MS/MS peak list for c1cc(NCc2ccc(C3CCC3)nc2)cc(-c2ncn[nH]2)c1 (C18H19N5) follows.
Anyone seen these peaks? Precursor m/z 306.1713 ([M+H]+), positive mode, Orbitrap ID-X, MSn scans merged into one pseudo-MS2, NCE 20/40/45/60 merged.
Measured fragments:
# mz, RelativeIntensity, annotation
65.039, 27, 
91.054, 28, C7H7+
93.057, 8, C6H7N+
117.057, 9, C8H7N+
118.065, 55, C8H8N+
119.073, 100, C8H9N+
278.140, 31, C16H16N5+
306.172, 91, C18H20N5+
